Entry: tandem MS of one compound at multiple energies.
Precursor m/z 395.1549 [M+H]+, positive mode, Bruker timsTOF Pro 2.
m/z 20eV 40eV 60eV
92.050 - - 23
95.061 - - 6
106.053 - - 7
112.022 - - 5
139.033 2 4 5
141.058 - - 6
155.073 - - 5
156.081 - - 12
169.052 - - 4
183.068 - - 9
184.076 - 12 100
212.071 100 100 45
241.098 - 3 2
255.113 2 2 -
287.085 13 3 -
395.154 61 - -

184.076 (C12H10NO+) becomes the base peak at high energy, while 212.071 (C13H10NO2+) holds that role at low energy.
- Determine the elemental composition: C21H22N4O2S
- Give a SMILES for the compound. Cn1cc(C2CSCCN2C(=O)c2ccc(Oc3ccc(C)cn3)cc2)cn1
